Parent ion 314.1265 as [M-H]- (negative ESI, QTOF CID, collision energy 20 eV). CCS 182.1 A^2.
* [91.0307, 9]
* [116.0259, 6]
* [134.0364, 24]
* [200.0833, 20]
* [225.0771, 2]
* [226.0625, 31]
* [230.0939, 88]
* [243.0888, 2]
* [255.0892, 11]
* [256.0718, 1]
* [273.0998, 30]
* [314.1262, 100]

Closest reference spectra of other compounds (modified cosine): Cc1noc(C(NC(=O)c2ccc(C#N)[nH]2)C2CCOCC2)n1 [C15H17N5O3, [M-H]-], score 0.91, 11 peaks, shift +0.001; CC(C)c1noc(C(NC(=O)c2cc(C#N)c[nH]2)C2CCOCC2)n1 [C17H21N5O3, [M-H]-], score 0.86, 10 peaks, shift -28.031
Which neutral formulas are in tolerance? C15H17N5O3 (+2.0 ppm), C15H25NO2S2 (+3.5 ppm), C11H25NO7S (-4.4 ppm), C14H21NO7 (+6.3 ppm), C10H23F2N5S2 (-8.0 ppm); 36 CHNOPSFCl formulas within 10 ppm
What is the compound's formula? C15H17N5O3
Fragment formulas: 273.0998 C13H13N4O3-, 230.0939 C12H12N3O2-, 226.0625 C12H8N3O2-
What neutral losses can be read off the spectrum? C2H3N (acetonitrile) to 273.0998
Moieties: amide; nitrile
Please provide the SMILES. c1[nH]c(C(=O)NC(c2nc(C)no2)C2CCOCC2)cc1C#N
